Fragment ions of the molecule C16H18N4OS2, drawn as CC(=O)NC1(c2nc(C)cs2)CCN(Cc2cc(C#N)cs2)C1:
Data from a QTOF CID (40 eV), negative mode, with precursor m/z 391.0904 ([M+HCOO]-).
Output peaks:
81.9750	0.03 C3NS-
98.0071	1.00 C4H4NS-
105.0448	0.02 C6H5N2-
163.0474	0.04 C9H9NS-
178.0326	0.03 C9H8NOS-
198.9980	0.02
202.0155	0.02
219.0778	0.03
257.0250	0.02
283.0661	0.08
345.0831	0.13 C16H17N4OS2-
Collision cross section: 194.4
